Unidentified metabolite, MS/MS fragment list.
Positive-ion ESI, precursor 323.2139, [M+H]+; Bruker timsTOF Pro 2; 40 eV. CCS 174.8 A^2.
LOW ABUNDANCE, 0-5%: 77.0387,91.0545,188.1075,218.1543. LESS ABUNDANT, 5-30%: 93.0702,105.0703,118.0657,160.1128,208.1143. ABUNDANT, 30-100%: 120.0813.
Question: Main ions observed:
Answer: 218.1543 C14H20NO+; 208.1143 C12H15FNO+; 120.0813 C8H10N+; 118.0657 C5H9FNO+; 105.0703 C8H9+; 93.0702 C7H9+; 91.0545 C7H7+
Question: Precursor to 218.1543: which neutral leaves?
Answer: C4H8FNO
Question: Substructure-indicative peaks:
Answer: 91.0545 = benzyl/tropylium
Question: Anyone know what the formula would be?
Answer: C18H27FN2O2
Question: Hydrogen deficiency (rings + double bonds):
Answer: 6
Question: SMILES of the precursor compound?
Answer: C(C)(C)(F)C(=O)NCc1ccccc1CN1CC(C)OC(C)C1
